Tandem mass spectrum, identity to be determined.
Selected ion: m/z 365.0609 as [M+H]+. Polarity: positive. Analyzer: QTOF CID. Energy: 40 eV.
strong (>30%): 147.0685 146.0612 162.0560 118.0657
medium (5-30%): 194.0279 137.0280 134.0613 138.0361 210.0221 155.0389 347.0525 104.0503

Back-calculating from [M+H]+, 365.0609 - 1.0073 yields a neutral mass of 364.0536 Da.
Taking C16H13FN2O5S from the 161 candidates at 10 ppm (+1.9 ppm error, RDBE 11).
Fragment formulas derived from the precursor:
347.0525 C16H12FN2O4S+, loss of water (H2O)
210.0221 C9H8NO3S+, loss of C7H6FNO2
138.0361 C7H8NS+, loss of C9H6FNO5
118.0657 C8H8N+, loss of C8H6FNO5S
We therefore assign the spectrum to O=C1CCc2cc(S(=O)(=O)Nc3cc(C(=O)O)ccc3F)ccc2N1, a compound of formula C16H13FN2O5S.
